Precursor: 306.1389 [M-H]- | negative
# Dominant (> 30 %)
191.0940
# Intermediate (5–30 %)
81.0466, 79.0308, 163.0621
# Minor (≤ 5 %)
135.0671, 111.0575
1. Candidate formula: C14H21N5OS
2. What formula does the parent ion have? C14H20N5OS-
3. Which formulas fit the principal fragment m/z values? 111.0575 C5H7N2O-, 81.0466 C4H5N2-, 79.0308 C4H3N2-
4. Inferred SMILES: C1(c2nccn2C)OCCC1Nc1nc(C(C)(C)C)ns1
5. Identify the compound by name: 3-tert-butyl-N-[(2S,3S)-2-(1-methyl-1H-imidazol-2-yl)oxolan-3-yl]-1,2,4-thiadiazol-5-amine
6. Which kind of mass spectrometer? Bruker timsTOF Pro 2
7. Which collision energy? 40 eV
8. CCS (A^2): 174.9
